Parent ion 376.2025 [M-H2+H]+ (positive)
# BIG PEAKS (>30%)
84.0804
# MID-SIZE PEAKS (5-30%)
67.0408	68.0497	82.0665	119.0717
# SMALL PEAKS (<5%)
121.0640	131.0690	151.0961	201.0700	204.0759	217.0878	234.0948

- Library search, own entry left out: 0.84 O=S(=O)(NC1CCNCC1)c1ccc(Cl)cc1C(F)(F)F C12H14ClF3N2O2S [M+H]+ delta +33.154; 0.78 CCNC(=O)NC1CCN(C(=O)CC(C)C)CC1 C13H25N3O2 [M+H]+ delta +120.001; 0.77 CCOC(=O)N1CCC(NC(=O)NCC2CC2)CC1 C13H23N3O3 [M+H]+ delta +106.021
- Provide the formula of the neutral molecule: C23H27N3O2
- Can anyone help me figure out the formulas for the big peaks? 119.0717 C8H9N+; 84.0804 C5H10N+; 82.0665 C5H8N+; 68.0497 C4H6N+; 67.0408 C4H5N+
- Write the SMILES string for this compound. COc1ccc(C(CNC(=O)C2CCCN2C)c2c[nH]c3ccccc23)cc1
- Instrument: Bruker timsTOF Pro 2
- Collision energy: 60 eV
- Collision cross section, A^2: 195.0
